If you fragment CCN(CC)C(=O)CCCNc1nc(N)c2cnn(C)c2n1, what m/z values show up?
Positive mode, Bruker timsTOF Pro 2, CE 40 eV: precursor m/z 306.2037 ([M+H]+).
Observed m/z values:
Large (above 30% of base peak): m/z 142.124 [C8H16NO+]
Medium (5-30%): m/z 233.115 [C10H13N6O+], 100.077 [C5H10NO+], 165.089 [C6H9N6+], 215.105 [C10H11N6+], 72.045 [C3H6NO+]
Small (below 5%): m/z 177.090 [C7H9N6+], 188.094 [C9H10N5+], 173.080, 86.061 [C4H8NO+], 114.092 [C6H12NO+], 148.063 [C6H6N5+]
